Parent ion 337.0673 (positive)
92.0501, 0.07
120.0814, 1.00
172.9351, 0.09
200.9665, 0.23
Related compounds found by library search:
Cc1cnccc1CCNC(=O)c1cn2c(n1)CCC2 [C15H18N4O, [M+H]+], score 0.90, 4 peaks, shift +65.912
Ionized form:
[M+H]+
Molecular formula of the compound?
C14H17BrN4O
Assign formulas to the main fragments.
200.9665 C6H6BrN2O+; 172.9351 C4H2BrN2O+; 120.0814 C8H10N+; 92.0501 C6H6N+
Suggested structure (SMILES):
N(CCc1ncccc1C)C(=O)c1nn(CC)cc1Br
Instrument:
Bruker timsTOF Pro 2
CE:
40 eV
